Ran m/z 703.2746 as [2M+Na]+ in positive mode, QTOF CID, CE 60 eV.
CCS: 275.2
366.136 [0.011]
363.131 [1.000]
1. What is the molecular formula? C19H20N2O4
2. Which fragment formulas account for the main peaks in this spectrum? 363.131 C19H20N2NaO4+
3. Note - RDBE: 11
